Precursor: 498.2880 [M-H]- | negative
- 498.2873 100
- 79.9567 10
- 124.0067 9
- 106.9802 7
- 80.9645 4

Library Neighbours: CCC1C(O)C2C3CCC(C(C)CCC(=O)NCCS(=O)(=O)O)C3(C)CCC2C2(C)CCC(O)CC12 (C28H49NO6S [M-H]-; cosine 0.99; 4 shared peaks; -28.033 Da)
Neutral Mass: 499.2968
Candidate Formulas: C29H42ClN3O2 (-2.6 ppm), C20H43F2N7OS2 (+2.8 ppm), C26H45NO6S (-3.0 ppm); 51 CHNOPSFCl formulas within 5 ppm
Formula: C26H45NO6S
Fragments: 124.0067 C2H6NO3S-; 106.9802 C2H3O3S-; 79.9567 O3S-
Diagnostic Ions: 124.0067 = taurine, 79.9567 = SO3 radical anion
Np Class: Terpenoids > Steroids > Cholane steroids
Smiles: CC(CCC(=O)NCCS(=O)(=O)O)C1CCC2C3C(O)CC4CC(O)CCC4(C)C3CCC12C
Main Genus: Homo
Instrument: Orbitrap ID-X
Collision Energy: NCE 60%
